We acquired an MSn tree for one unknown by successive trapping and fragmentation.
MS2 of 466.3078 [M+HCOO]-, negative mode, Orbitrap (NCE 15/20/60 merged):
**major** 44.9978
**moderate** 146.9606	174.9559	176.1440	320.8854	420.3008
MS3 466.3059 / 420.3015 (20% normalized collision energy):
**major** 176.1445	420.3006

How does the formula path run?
C28H40N3O3-, minus CH2O2 gives C27H38N3O-
Question: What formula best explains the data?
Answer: C27H39N3O
Question: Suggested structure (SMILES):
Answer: CC(C)c1cccc(C(C)C)c1NC(=O)NCC1(c2ccc(N(C)C)cc2)CCCC1
Question: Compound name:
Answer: Nevanimibe
